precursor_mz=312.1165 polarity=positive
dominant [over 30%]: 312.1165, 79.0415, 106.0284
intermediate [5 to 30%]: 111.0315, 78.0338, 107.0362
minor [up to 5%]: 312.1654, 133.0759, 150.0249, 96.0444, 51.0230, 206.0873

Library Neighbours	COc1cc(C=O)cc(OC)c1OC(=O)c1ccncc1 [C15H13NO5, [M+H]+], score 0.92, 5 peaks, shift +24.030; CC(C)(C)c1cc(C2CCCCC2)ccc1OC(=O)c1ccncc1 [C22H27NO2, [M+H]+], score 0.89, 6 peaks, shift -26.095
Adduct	[M+H]+
Candidate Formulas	C17H17N3OS (0.0 ppm), C16H19ClFNO2 (+1.2 ppm), C15H19FNO3P (+1.8 ppm), C12H20F2NO4P (-1.9 ppm), C12H17F4N3S (+4.2 ppm); 18 CHNOPSFCl formulas within 5 ppm
Formula	C17H17N3OS
Fragments	106.0284 C6H4NO+; 79.0415 C5H5N+; 78.0338 C5H4N+
Smiles	CCC1CCc2c(sc(NC(=O)c3ccncc3)c2C#N)C1
Instrument	Orbitrap ID-X
Collision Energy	stepped or merged NCE 20/45/60
